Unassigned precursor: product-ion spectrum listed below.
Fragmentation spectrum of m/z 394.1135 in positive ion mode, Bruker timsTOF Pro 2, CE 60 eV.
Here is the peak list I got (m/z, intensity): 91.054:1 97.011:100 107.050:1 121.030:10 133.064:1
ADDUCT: [M+H]+
FORMULA: C19H23NO4S2
SMILES: CCCOc1ccccc1C(=O)N(Cc1cccs1)C1CCS(=O)(=O)C1
